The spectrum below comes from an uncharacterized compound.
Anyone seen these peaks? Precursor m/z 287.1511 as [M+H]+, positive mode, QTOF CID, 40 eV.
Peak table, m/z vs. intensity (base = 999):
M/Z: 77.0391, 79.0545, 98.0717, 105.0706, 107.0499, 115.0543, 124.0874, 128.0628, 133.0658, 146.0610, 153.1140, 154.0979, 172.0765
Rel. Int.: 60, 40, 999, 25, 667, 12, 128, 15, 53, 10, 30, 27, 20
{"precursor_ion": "C15H19N4O2+", "formula": "C15H18N4O2", "groups": "amide; phenol; benzene ring", "smiles": "Cc1nc(C)n(C2CN(C(=O)Cc3ccccc3O)C2)n1", "name": "1-[3-(3,5-dimethyl-1H-1,2,4-triazol-1-yl)azetidin-1-yl]-2-(2-hydroxyphenyl)ethan-1-one"}
